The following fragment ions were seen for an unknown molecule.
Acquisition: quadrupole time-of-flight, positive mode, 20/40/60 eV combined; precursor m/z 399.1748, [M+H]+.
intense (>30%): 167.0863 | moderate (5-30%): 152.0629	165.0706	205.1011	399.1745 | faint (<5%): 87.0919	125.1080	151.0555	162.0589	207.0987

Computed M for [M+H]+: 399.1748 - 1.0073 = 398.1675
A 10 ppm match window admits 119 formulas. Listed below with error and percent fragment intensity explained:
C22H24ClFN4 +0.4 ppm, 99%
C20H20F2N6O +2.2 ppm, 100%
C22H26N2O3S +2.8 ppm, 99%
Candidates C22H26N2O3S and C20H20F2N6O explain the spectrum equally; C22H26N2O3S is correct (+2.8 ppm, RDBE 11).
Fragment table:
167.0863 C13H11+, loss of C9H16N2O3S
165.0706 C13H9+, loss of C9H18N2O3S
87.0919 C4H11N2+, loss of C18H16O3S
Substructure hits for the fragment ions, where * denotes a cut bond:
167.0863 *C(c1ccccc1)c1ccccc1
165.0706 *C(c1ccccc1)c1ccccc1
87.0919 *N1CCN(*)CC1
Solution: 3-[4-(2,2-diphenylacetyl)piperazin-1-yl]-1lambda6-thiolane-1,1-dione (C22H26N2O3S), SMILES O=C(C(c1ccccc1)c1ccccc1)N1CCN(C2CCS(=O)(=O)C2)CC1.
